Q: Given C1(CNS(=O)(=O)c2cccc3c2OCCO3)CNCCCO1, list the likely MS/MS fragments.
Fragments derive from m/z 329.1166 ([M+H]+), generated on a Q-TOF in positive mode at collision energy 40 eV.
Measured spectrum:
s, over 30%: 199.007 [C8H7O4S+]; 135.045 [C8H7O2+]; 114.092 [C6H12NO+]; 107.013 [C6H3O2+]. m, 5 to 30%: 329.117 [C14H21N2O5S+]; 163.051; 102.093 [C5H12NO+]; 96.082 [C6H10N+]; 84.081 [C5H10N+]. w, up to 5%: 301.086 [C12H17N2O5S+]; 151.040; 107.050 [C7H7O+]; 94.066 [C6H8N+]; 79.055 [C6H7+]; 77.039 [C6H5+]; 70.066 [C4H8N+].
Collision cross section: 173.5
